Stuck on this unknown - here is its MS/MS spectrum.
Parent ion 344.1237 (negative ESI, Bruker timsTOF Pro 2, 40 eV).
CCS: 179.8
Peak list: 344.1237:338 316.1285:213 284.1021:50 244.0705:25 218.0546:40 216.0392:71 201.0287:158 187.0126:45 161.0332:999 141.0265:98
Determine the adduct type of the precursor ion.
[M-H]-
Proposed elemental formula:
C15H18F3N3O3
Groups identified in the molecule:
amide, lactam, methoxy, pyridine, trifluoromethyl
2D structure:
COC1CCCCN(CC(=O)Nc2ccc(C(F)(F)F)nc2)C1=O
